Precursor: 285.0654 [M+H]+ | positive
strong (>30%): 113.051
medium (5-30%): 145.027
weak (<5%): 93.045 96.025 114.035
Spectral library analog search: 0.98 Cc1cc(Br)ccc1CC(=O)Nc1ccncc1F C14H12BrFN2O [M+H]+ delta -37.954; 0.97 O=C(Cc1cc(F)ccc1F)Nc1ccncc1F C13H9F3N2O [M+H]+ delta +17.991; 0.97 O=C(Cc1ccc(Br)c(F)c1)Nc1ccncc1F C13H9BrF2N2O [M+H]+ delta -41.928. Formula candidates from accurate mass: C10H18ClFN2S2 (-1.0 ppm), C13H8F4N2O (+3.0 ppm), C7H10F2N4O6 (+4.5 ppm), C12H13ClN2O4 (+6.1 ppm); 48 CHNOPSFCl formulas within 10 ppm. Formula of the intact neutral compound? C13H8F4N2O. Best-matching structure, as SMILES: c1(F)cc(CC(=O)Nc2ccncc2F)c(F)cc1F. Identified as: N-(3-fluoropyridin-4-yl)-2-(2,4,5-trifluorophenyl)acetamide. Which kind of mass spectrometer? Bruker timsTOF Pro 2. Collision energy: 40 eV. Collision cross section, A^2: 161.0.
